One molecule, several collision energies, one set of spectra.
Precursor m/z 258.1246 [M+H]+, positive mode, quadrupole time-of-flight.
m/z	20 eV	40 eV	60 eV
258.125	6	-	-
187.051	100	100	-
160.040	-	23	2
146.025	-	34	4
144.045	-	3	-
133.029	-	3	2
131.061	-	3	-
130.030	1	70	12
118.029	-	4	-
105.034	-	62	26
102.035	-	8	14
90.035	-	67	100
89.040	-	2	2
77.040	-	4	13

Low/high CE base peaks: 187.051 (C10H7N2O2+) / 90.035 (C6H4N+).
Q: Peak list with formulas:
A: 187.051 C10H7N2O2+, 130.030 C8H4NO+, 105.034 C7H5O+, 102.035 C7H4N+, 90.035 C6H4N+, 77.040 C6H5+
Q: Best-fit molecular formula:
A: C14H15N3O2
Q: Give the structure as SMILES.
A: n1nc(C)oc1-c1ccccc1C(=O)N1CCCC1
